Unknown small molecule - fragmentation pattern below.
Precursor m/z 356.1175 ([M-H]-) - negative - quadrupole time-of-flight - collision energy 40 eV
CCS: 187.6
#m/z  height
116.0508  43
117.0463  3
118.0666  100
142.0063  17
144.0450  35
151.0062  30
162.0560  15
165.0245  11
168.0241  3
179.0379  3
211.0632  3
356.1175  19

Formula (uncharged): C19H20ClN3O2
Inferred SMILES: O=C(Nc1cccc(Cl)c1N1CCOCC1)C1CC1c1cccnc1
